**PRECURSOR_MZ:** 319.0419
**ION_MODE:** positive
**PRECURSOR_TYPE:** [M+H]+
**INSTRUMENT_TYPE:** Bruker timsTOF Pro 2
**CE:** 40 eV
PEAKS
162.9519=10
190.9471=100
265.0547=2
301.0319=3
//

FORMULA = C13H13Cl2FN2O2
GROUPS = amide, lactam, benzene ring, aryl fluoride, aryl chloride
SMILES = O=C1CCCC(CNC(=O)c2cc(Cl)c(F)cc2Cl)N1
